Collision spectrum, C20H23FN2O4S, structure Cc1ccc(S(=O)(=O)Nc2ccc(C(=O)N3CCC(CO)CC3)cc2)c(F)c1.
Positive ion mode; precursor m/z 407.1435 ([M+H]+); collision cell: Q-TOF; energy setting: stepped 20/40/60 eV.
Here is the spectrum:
peaks = [
    (91.042,5),
    (109.046,5),
    (116.108,2),
    (119.037,19),
    (120.045,8),
    (125.040,3),
    (157.013,2),
    (173.008,7),
    (234.137,3),
    (292.045,100),
    (407.145,74)
]
